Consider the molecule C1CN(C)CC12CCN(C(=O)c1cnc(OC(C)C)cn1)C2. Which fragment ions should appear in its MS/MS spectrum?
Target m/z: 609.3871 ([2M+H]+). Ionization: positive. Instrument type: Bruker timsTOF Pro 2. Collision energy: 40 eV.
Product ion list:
263.1499(141),305.1978(1000)
